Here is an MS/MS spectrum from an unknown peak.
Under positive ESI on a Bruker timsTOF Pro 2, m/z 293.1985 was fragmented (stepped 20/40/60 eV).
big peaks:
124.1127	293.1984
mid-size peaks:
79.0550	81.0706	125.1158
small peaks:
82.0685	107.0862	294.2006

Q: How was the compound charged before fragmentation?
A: [M+H]+
Q: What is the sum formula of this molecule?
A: C15H24N4O2
Q: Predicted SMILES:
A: CCc1noc(CN(C)C(=O)C2CC3CCCCC3N2)n1
